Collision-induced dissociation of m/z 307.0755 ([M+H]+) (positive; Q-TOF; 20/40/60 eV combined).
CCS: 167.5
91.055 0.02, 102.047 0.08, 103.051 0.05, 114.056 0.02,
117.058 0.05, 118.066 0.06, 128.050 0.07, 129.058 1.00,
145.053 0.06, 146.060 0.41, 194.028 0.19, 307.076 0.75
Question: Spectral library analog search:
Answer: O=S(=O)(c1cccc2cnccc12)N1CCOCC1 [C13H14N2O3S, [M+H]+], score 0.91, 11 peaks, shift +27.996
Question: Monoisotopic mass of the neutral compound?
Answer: 306.0674
Question: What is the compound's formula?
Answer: C14H14N2O4S
Question: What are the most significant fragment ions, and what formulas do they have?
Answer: 194.028 C9H8NO2S+; 129.058 C9H7N+; 128.050 C9H6N+
Question: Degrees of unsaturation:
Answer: 9
Question: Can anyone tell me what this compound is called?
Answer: 1-(isoquinoline-5-sulfonyl)pyrrolidine-3-carboxylic acid
Question: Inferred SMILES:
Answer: c1nccc2c(S(=O)(=O)N3CCC(C(=O)O)C3)cccc12
